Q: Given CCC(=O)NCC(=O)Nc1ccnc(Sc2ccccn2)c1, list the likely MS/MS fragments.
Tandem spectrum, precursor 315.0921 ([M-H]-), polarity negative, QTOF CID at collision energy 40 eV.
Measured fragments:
93.0462|0.07
124.0099|1.00
150.9977|0.35
170.0752|0.07
202.0386|0.05
202.0464|0.29
259.0597|0.07
259.0661|0.15
